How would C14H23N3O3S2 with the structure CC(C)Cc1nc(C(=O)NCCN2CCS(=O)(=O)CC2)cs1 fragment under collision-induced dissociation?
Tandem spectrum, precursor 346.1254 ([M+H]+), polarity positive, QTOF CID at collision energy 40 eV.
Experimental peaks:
- intense [> 30 %]: 167.0643 [C8H11N2S+] / 168.0484 [C8H10NOS+] / 211.0906 [C10H15N2OS+]
- moderate [5–30 %]: 162.0588 [C6H12NO2S+] / 213.0874
- faint [≤ 5 %]: 170.0442
CCS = 188.7
